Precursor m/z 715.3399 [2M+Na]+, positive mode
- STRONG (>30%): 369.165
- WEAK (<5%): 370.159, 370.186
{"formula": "C16H22N6O3", "fragments": "369.165 C16H22N6NaO3+", "rdbe": "9", "instrument": "Bruker timsTOF Pro 2", "collision_energy": "20 eV", "ccs": "256.2"}
